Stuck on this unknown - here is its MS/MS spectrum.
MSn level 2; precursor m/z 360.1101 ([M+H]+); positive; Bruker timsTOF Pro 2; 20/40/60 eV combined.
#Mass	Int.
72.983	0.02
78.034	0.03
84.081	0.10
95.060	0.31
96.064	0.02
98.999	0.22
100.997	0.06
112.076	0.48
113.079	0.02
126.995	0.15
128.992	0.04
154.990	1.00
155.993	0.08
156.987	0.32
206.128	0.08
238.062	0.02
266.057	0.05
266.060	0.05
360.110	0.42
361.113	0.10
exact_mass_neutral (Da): 359.1037
Q: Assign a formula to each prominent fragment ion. 154.990 C7H4ClO2+, 126.995 C6H4ClO+, 112.076 C6H10NO+, 98.999 C5H4Cl+, 95.060 C5H7N2+
The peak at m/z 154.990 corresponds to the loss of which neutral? C11H15N3O
Elemental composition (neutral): C18H18ClN3O3
Which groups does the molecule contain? amide; phenol; benzene ring; pyridine; piperidine; aryl chloride
Translate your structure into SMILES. O=C(Nc1ccccn1)C1CCN(C(=O)c2ccc(O)c(Cl)c2)CC1
